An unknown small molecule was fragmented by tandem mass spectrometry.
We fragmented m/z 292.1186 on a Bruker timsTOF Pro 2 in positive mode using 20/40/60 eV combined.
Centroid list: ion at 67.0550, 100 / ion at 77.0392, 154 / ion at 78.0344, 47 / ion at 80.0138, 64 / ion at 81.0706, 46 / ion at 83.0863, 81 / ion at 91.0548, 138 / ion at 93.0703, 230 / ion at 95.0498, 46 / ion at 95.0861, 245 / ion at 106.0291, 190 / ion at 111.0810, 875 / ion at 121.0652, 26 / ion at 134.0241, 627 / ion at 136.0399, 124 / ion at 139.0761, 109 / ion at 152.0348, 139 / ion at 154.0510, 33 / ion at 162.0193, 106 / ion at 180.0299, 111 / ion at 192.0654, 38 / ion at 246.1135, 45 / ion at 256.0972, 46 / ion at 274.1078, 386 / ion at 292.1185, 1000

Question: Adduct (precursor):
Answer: [M+H]+
Question: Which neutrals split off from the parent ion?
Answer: H2O (water) to 274.1078
Question: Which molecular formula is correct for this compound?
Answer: C15H17NO5
Question: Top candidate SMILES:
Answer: CC1(C(=O)Nc2ccc(O)c(C(=O)O)c2)CC2CCC1O2
